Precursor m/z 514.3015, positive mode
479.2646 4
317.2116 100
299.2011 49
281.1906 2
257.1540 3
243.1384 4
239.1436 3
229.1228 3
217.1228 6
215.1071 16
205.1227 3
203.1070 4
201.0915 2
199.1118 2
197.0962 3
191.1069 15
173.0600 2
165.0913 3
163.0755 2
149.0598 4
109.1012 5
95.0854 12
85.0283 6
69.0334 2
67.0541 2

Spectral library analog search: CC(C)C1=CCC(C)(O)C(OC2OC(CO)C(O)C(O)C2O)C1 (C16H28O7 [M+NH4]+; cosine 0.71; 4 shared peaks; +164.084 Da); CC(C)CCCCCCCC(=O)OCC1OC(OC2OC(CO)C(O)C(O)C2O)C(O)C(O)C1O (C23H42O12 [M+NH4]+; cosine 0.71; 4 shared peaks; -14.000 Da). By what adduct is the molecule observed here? [M+NH4]+. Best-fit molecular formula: C26H40O9. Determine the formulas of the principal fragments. 317.2116 C20H29O3+, 299.2011 C20H27O2+, 215.1071 C14H15O2+. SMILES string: CC(C)c1cc2c(c(O)c1OC1OC(CO)C(O)C(O)C1O)CC1(O)CCC(O)C(C)(C)C1CC2. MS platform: Orbitrap ID-X. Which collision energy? stepped or merged NCE 15/20/60.
